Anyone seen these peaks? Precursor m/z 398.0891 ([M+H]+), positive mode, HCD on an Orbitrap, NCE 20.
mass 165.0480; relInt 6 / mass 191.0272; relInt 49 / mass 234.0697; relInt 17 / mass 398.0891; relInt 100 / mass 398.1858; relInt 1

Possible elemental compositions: C16H14F3N5O2S (-0.5 ppm), C14H8F5N9 (-1.2 ppm), C13H27Cl2FNO3PS (+2.0 ppm), C11H17F2N7O3S2 (+4.0 ppm); 90 CHNOPSFCl formulas within 5 ppm. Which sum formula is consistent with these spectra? C16H14F3N5O2S. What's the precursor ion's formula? C16H15F3N5O2S+. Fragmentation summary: 234.0697 C11H12N3OS+, 191.0272 C9H7N2OS+, 165.0480 C8H9N2S+. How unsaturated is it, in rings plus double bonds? 11. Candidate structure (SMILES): Cn1nc(-c2cccs2)cc1C(=O)NCCn1nc(C(F)(F)F)ccc1=O.
